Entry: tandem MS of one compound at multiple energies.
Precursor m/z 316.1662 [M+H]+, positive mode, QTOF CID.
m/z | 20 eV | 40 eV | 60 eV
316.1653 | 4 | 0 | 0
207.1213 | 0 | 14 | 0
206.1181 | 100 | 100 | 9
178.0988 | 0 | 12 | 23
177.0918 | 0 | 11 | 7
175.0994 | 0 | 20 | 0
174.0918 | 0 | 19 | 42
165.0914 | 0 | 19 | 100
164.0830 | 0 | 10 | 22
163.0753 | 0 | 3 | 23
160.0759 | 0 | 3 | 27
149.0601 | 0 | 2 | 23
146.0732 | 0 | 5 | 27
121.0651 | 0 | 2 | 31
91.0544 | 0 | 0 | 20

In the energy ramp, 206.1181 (C12H16NO2+) starts as the base peak and 165.0914 (C10H13O2+) ends as it.
Q: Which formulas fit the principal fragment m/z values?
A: 206.1181 C12H16NO2+, 178.0988 C9H12N3O+, 177.0918 C11H13O2+, 175.0994 C11H13NO+, 174.0918 C11H12NO+, 165.0914 C10H13O2+, 164.0830 C8H10N3O+, 163.0753 C10H11O2+
Q: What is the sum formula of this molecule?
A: C17H21N3O3
Q: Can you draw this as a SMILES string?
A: COc1cc2c(cc1OC)CN(Cc1nnc(C3CC3)o1)CC2
Q: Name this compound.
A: 2-[(5-cyclopropyl-1,3,4-oxadiazol-2-yl)methyl]-6,7-dimethoxy-1,2,3,4-tetrahydroisoquinoline
